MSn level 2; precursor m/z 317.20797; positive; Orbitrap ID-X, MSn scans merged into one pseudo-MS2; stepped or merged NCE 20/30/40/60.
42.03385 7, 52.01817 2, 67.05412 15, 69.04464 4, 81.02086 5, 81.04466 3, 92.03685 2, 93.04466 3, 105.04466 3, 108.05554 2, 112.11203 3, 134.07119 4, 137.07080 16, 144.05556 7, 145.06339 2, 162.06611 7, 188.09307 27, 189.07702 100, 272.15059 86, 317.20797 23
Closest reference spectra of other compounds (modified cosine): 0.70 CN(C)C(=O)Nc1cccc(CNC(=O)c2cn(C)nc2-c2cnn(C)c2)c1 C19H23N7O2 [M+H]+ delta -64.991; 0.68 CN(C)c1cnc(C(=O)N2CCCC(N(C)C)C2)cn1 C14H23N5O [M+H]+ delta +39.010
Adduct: [M+H]+
Deduce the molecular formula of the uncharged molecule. C16H24N6O
Precursor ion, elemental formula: C16H25N6O+
Fragment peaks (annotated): 272.15059 C14H18N5O+; 189.07702 C9H9N4O+; 188.09307 C9H10N5+; 137.07080 C7H9N2O+; 67.05412 C5H7+
Inferred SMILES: Cc1nn(C)c(-n2cccn2)c1C(=O)NC1CCCC1N(C)C
